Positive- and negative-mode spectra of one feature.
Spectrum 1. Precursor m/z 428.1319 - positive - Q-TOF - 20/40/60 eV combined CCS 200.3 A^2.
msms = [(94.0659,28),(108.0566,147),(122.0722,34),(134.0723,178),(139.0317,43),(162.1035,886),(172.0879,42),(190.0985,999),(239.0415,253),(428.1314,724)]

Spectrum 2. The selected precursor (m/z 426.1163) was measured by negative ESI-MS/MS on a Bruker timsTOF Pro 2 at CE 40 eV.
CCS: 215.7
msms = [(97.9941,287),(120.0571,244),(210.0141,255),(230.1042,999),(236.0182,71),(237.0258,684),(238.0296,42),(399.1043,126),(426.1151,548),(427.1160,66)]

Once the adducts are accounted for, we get 427.1246 from 428.1319 as [M+H]+; 427.1236 from 426.1163 as [M-H]-.
Which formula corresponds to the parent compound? C21H22ClN5OS
For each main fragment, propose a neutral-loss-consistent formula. from the [M+H]+ precursor, 239.0415 C11H12ClN2S+, 139.0317 C6H7N2S+
Tentative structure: Cc1ccc(Cc2cnc(NC(=O)C3CCCN(c4cnccn4)C3)s2)cc1Cl
Compound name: N-{5-[(3-chloro-4-methylphenyl)methyl]-1,3-thiazol-2-yl}-1-(pyrazin-2-yl)piperidine-3-carboxamide
